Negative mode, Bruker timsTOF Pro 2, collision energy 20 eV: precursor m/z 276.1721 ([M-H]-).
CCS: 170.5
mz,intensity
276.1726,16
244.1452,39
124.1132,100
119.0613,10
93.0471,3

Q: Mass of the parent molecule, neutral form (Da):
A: 277.1790
Q: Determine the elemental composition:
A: C15H23N3O2
Q: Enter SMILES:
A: COCCN(C(=O)Nc1cccnc1)C1CCCC1C
